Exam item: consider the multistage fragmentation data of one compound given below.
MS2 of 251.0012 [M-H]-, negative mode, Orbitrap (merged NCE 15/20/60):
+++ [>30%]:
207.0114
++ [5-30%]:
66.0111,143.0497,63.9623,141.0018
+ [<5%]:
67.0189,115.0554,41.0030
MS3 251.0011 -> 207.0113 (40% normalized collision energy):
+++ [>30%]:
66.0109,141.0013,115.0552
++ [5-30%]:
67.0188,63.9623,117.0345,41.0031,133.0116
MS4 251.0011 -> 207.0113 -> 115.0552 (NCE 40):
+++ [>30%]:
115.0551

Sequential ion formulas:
C11H7O5S- -(CO2)-> C10H7O3S-
Assigned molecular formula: C11H8O5S
Any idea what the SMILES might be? O=C(O)c1ccoc1S(=O)(=O)c1ccccc1
Compound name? 2-(benzenesulfonyl)furan-3-carboxylic acid
